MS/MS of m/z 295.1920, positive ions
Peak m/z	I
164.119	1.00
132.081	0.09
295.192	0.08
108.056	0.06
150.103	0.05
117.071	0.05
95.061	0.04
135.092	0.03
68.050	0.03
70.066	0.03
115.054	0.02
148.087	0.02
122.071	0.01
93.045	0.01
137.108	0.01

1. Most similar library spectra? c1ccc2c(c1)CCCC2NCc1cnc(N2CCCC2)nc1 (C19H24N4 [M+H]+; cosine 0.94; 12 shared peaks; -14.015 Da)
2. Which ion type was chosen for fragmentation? [M+H]+
3. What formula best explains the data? C18H22N4
4. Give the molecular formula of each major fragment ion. 164.119 C9H14N3+; 150.103 C8H12N3+; 132.081 C9H10N+; 117.071 C9H9+; 108.056 C5H6N3+; 95.061 C5H7N2+; 68.050 C4H6N+
5. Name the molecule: N-{[2-(pyrrolidin-1-yl)pyrimidin-5-yl]methyl}-2,3-dihydro-1H-inden-1-amine
6. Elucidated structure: c1ccc2c(c1)CCC2NCc1cnc(N2CCCC2)nc1
7. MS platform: Bruker timsTOF Pro 2
8. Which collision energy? 20/40/60 eV combined
9. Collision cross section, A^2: 168.6
